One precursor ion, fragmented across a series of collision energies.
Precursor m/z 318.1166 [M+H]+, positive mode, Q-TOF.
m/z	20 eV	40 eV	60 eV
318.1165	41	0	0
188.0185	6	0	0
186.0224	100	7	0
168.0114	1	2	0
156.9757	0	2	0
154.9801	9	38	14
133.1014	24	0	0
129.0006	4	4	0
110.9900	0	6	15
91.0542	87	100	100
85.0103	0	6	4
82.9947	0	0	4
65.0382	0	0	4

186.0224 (C7H8NO3S+) dominates at low energy and 91.0542 (C7H7+) at high energy.
{"fragments": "186.0224 C7H8NO3S+; 154.9801 C6H3O3S+; 133.1014 C10H13+; 110.9900 C5H3OS+; 91.0542 C7H7+", "formula": "C17H19NO3S", "smiles": "c1cc(C(=O)O)sc1C(=O)N(C)C(CC)Cc1ccccc1"}
